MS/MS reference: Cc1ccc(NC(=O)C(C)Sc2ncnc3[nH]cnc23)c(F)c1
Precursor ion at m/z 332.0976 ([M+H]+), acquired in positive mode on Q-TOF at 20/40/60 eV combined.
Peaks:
119.0363 [0.15]; 121.0519 [0.10]; 126.0129 [0.04]; 152.0881 [0.05]; 153.0239 [0.22]; 179.0396 [1.00]; 207.0343 [0.77]; 332.0989 [0.05]
CCS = 178.6
